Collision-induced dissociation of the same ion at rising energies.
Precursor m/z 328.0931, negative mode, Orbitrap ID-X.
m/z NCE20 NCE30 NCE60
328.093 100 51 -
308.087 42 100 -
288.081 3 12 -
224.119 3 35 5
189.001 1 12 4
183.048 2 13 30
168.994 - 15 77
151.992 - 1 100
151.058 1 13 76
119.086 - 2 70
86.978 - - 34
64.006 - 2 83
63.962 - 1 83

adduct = [M-H]-
fragments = 308.087 C14H15FN3O2S-, 288.081 C14H14N3O2S-, 183.048 C9H11O2S-, 119.086 C9H11-, 63.962 O2S-
formula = C14H17F2N3O2S
smiles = Cc1cc(C)c(S(=O)(=O)Nc2c(C(F)F)n[nH]c2C)c(C)c1
